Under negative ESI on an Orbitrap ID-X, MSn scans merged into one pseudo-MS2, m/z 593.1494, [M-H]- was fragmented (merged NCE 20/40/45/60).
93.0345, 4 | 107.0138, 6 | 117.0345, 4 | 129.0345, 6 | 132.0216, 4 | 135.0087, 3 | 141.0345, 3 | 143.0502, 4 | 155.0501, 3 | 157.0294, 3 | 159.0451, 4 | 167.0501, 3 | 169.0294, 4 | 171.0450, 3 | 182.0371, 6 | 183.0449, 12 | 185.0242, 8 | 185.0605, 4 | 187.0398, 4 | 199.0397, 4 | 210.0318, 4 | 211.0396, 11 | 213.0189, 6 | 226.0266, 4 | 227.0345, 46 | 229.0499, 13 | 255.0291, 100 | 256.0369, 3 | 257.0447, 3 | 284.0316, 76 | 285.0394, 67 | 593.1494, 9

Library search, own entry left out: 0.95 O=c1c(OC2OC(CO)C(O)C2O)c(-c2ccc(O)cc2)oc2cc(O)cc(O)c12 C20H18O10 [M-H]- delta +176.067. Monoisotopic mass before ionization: 594.1585. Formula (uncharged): C27H30O15. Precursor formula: C27H29O15-. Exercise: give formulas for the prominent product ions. 285.0394 C15H9O6-, 284.0316 C15H8O6-, 256.0369 C14H8O5-, 255.0291 C14H7O5-, 132.0216 C8H4O2-, 107.0138 C6H3O2-, 93.0345 C6H5O-. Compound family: Flavonoids / Flavonoid glycosides. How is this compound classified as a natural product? Shikimates and Phenylpropanoids > Flavonoids. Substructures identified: phenol; alcohol; glycoside; benzene ring. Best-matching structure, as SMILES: CC1OC(OCC2OC(Oc3c(-c4ccc(O)cc4)oc4cc(O)cc(O)c4c3=O)C(O)C(O)C2O)C(O)C(O)C1O. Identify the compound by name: Nicotiflorin. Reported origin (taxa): Ginkgo biloba, Camellia sinensis, Prunus avium, Morinda morindoides and others.
